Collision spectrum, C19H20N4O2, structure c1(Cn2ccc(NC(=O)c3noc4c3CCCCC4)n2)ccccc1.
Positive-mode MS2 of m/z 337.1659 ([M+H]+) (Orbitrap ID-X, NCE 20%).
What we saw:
[91.054, 58]; [200.082, 3]; [319.155, 8]; [337.166, 100].
